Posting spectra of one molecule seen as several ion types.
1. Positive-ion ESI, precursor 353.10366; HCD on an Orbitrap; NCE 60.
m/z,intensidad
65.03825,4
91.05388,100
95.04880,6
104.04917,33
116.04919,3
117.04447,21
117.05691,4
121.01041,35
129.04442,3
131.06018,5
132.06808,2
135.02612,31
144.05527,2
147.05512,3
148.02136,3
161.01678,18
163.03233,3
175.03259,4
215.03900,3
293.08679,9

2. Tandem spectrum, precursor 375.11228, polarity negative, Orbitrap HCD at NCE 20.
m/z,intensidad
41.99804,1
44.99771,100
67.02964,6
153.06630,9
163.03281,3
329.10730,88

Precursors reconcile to 330.1144 from 353.10366 as [M+Na]+; 330.1141 from 375.11228 as [M+HCOO]-.
Neutral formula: C16H18N4O2S
Major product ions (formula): from the [M+HCOO]- precursor, 329.10730 C16H17N4O2S-; 163.03281 C8H7N2S-; 153.06630 C7H9N2O2-; 67.02964 C3H3N2-
Molecular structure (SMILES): Cc1noc(C)c1CC(=O)NCC(c1cccs1)n1cccn1
